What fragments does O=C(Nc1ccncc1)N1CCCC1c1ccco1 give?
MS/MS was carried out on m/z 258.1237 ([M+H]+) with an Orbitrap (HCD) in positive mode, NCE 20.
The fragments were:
strong (>30%): 121.039 [C6H5N2O+] 138.091 [C8H12NO+] 258.124 [C14H16N3O2+]
medium (5-30%): 70.065 [C4H8N+] 95.049 [C6H7O+] 95.060 [C5H7N2+] 121.064 [C8H9O+] 164.070 [C9H10NO2+]
weak (<5%): 93.069 [C7H9+] 96.044 [C5H6NO+] 103.054 [C8H7+] 136.075 [C8H10NO+]
